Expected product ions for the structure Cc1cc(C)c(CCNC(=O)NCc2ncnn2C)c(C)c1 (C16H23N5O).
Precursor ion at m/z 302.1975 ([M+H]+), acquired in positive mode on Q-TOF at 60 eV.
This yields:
84.0561 91 C3H6N3+
91.0547 9 C7H7+
96.0560 100 C4H6N3+
105.0707 6 C8H9+
113.0829 7 C4H9N4+
115.0552 3 C9H7+
116.0625 3 C9H8+
117.0707 11 C9H9+
119.0862 12 C9H11+
130.0781 2 C10H10+
131.0861 3 C10H11+
132.0940 6 C10H12+
145.1020 5 C11H13+
147.1177 8 C11H15+
Ion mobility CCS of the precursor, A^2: 165.9
